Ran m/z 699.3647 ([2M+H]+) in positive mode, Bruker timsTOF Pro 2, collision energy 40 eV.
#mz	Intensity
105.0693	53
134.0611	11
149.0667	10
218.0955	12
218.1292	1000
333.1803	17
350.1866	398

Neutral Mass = 349.1790
Formula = C21H23N3O2
Fragments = 350.1866 C21H24N3O2+; 218.1292 C12H16N3O+; 105.0693 C8H9+
Smiles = CC(C)c1noc(-c2cccc(C)c2NC(=O)Cc2ccc(C)cc2)n1
